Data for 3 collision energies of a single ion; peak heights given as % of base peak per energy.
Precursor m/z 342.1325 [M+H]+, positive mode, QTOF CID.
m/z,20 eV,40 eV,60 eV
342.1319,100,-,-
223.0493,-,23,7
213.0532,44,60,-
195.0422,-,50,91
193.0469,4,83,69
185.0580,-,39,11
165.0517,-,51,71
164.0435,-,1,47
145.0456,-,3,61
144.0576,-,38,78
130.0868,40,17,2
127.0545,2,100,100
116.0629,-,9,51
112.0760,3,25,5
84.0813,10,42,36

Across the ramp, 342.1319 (C17H19F3NO3+) is the base peak at the low end and 127.0545 (C10H7+) at the high end.
Best-fit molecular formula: C17H18F3NO3. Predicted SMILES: CC1(C(=O)O)CCN(C(=O)C2CC2c2ccc(C(F)(F)F)cc2)C1.
